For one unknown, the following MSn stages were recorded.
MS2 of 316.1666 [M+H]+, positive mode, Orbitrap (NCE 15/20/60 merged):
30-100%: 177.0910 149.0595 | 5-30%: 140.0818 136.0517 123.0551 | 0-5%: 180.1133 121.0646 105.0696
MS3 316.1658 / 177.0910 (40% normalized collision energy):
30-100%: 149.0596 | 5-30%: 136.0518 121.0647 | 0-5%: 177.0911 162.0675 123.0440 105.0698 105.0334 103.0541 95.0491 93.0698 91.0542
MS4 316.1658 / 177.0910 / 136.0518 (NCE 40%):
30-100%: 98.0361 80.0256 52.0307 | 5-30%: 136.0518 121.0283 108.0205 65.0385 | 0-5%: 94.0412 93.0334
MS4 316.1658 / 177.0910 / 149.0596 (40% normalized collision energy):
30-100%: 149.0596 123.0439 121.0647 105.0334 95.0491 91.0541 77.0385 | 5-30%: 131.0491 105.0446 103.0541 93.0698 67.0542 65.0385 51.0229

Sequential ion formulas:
C17H22N3O3+, minus C6H9N3O gives C11H13O2+, minus C3H5 gives C8H8O2+
C17H22N3O3+, minus C6H9N3O gives C11H13O2+, minus C2H4 gives C9H9O2+
- Best-fit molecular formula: C17H21N3O3
- Structure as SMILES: CCC(NC(=O)c1cnn(C)c1C)c1ccc2c(c1)OCCO2
